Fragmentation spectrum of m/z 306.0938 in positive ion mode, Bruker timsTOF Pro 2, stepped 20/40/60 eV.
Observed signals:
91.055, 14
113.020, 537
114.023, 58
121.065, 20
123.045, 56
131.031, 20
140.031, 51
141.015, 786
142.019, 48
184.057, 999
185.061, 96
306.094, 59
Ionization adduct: [M+H]+. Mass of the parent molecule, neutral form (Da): 305.0863. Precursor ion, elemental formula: C16H14F2NO3+. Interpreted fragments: 184.057 C9H8F2NO+; 141.015 C7H3F2O+; 113.020 C6H3F2+. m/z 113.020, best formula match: C6H3F2+. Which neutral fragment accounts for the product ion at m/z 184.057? C7H6O2. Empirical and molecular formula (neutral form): C16H13F2NO3. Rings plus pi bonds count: 10. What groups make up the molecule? amide; phenol; benzene ring; aryl fluoride. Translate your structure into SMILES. O=C(c1cc(F)cc(F)c1)N1CCOc2cc(O)ccc2C1. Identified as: 4-(3,5-difluorobenzoyl)-2,3,4,5-tetrahydro-1,4-benzoxazepin-8-ol.
